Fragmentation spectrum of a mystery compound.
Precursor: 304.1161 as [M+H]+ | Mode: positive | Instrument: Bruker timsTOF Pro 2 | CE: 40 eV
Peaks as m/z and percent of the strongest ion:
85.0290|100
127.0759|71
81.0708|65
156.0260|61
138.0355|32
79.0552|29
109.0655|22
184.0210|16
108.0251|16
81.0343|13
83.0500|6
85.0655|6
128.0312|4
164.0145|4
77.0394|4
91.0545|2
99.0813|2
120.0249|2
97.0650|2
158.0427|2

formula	C14H16F3NO3
smiles	O=C(CCC1CCCO1)Nc1ccc(F)cc1OC(F)F
